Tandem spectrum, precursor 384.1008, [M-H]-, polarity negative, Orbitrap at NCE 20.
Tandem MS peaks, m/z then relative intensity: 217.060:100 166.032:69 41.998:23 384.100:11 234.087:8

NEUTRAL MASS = 385.1096
PRECURSOR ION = C19H18N3O4S-
FRAGMENTS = 234.087 C11H12N3O3-; 217.060 C11H9N2O3-; 166.032 C8H8NOS-; 41.998 CNO-
FORMULA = C19H19N3O4S
SMILES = COc1cccc(N2CC(=O)N(NC(=O)CSc3ccccc3)CC2=O)c1
NAME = N-[4-(3-methoxyphenyl)-2,5-dioxo-1-piperazinyl]-2-(phenylsulfanyl)acetamide
